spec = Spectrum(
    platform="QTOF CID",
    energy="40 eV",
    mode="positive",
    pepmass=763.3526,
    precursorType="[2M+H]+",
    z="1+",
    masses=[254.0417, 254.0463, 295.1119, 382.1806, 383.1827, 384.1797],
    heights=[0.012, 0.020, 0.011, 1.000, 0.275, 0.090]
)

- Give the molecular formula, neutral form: C18H27N3O4S
